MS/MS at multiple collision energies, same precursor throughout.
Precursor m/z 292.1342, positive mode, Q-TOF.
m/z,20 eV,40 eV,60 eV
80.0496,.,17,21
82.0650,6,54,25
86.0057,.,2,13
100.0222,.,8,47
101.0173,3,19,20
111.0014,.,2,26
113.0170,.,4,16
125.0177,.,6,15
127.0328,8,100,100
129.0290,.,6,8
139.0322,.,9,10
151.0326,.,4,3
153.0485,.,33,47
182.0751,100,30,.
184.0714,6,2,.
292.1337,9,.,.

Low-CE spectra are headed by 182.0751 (C8H12N3S+); high-CE spectra are headed by 127.0328 (C5H7N2S+).
1. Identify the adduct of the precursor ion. [M+H]+
2. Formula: C12H17N7S
3. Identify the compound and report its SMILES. c1csc(N2CCN(Cc3nnnn3C3CC3)CC2)n1
